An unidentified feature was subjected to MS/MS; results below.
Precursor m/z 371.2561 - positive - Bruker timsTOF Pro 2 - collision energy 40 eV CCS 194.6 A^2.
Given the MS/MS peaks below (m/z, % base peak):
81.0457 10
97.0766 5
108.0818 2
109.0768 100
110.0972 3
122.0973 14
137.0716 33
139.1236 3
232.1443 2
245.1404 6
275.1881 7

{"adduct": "[M+H]+", "formula": "C20H30N6O", "smiles": "C1CC2(CCN1)CC2N(Cc1nccn1CC)C(=O)c1cc(CCC)n[nH]1", "name": "N-{6-azaspiro[2.5]octan-1-yl}-N-[(1-ethyl-1H-imidazol-2-yl)methyl]-3-propyl-1H-pyrazole-5-carboxamide"}
